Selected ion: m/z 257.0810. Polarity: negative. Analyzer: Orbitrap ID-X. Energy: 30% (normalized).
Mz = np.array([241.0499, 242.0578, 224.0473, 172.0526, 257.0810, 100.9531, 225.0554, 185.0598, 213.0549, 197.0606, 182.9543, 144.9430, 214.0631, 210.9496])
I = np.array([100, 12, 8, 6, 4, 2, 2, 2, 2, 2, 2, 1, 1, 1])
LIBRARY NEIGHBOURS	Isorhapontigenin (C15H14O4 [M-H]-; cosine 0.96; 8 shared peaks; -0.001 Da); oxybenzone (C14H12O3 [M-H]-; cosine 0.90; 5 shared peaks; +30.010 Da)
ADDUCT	[M-H]-
FORMULA	C15H14O4
CLASS	Stilbenes
NP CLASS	Shikimates and Phenylpropanoids; Stilbenoids; Monomeric stilbenes
GROUPS	phenol, methoxy, benzene ring
SMILES	COc1ccc(C=Cc2cc(O)cc(O)c2)cc1O
NAME	Rhapontigenin
MAIN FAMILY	Polygonaceae
